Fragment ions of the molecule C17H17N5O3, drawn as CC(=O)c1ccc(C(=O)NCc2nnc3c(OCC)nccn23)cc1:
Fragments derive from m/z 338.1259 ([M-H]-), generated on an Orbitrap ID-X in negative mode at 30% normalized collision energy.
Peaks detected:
> 30 %:
134.022 [C5H2N4O-] / 338.124 [C17H16N5O3-]
5–30 %:
64.006 / 91.017 / 92.025 / 107.012 / 163.061 [C7H7N4O-] / 218.067 [C9H8N5O2-] / 310.093 [C15H12N5O3-]
≤ 5 %:
108.019 / 162.041 [C6H4N5O-] / 174.055 / 188.020 [C7H2N5O2-] / 189.028 [C7H3N5O2-] / 190.035 [C7H4N5O2-] / 200.058
